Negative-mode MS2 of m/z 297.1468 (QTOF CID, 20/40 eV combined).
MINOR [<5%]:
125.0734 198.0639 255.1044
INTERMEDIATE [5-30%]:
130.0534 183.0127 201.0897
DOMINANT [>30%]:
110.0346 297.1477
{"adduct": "[M-H]-", "candidate_formulas": "C15H18N6O (-0.4 ppm), C17H21F3O (-1.3 ppm), C12H19FN6O2 (-4.3 ppm), C12H24F2N2O2S (+4.8 ppm), C15H23FN2OS (+8.6 ppm); 28 CHNOPSFCl formulas within 10 ppm", "formula": "C15H18N6O", "groups": "benzene ring, pyrazole", "smiles": "Cc1ccc(-c2noc(-c3c(NC(C)C)n[nH]c3N)n2)cc1", "name": "4-[3-(4-methylphenyl)-1,2,4-oxadiazol-5-yl]-N3-(propan-2-yl)-1H-pyrazole-3,5-diamine"}
